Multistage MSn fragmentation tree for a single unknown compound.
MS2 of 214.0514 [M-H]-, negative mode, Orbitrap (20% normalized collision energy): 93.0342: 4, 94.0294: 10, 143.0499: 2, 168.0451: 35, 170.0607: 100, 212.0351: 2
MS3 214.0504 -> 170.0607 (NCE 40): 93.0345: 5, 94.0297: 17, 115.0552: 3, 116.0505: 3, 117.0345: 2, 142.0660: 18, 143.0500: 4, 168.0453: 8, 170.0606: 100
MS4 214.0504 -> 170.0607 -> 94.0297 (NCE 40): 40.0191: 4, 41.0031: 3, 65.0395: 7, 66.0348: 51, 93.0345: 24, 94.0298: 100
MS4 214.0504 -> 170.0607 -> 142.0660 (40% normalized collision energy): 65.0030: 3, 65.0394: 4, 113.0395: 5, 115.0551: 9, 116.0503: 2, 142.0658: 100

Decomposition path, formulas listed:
C12H8NO3- -(CO2)-> C11H8NO- -(C6H4)-> C5H4NO-
C12H8NO3- -(CO2)-> C11H8NO- -(CO)-> C10H8N-
formula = C12H9NO3
smiles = O=C(O)c1ccncc1Oc1ccccc1
